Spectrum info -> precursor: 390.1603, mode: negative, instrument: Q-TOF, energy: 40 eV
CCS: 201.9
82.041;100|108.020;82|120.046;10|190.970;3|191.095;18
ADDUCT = [M+HCOO]-
FORMULA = C17H23N5OS
PRECURSOR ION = C18H24N5O3S-
FRAGMENTS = 191.095 C9H11N4O-; 108.020 C4H2N3O-; 82.041 C3H4N3-
SMILES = CSC1(CNC(=O)Nc2ccn(CCc3ccncc3)n2)CCC1
